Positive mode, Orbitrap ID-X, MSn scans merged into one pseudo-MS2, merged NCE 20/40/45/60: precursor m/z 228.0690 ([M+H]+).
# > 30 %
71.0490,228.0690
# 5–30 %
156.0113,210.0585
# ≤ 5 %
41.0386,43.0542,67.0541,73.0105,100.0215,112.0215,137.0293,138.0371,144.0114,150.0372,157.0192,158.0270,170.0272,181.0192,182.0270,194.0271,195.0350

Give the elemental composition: C10H13NO3S. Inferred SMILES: OC(=O)c1sc(C2CCCOC2)nc1C.
